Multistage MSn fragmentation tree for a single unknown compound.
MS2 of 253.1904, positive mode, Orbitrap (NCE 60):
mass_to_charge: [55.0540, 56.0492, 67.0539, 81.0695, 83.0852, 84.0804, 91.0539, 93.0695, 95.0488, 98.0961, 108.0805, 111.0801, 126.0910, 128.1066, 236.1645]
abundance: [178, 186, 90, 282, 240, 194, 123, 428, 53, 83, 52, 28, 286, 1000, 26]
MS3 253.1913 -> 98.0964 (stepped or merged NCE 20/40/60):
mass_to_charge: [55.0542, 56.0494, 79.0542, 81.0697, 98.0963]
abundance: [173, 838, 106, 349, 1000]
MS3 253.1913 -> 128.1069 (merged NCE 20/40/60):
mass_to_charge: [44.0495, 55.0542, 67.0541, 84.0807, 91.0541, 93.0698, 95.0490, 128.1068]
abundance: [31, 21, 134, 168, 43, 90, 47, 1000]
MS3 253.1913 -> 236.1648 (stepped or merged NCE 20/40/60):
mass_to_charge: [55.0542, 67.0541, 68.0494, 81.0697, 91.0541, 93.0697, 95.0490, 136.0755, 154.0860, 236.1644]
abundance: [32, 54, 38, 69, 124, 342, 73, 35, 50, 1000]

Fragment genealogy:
C14H25N2O2+ -(C8H13NO2)-> C6H12N+
C14H25N2O2+ -(C7H11NO)-> C7H14NO+
C14H25N2O2+ -(H3N)-> C14H22NO2+
Adduct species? [M+H]+
Empirical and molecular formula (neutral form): C14H24N2O2
Structure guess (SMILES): C1CC2CC(O)CC1N2C(=O)C1CCCC(N)C1
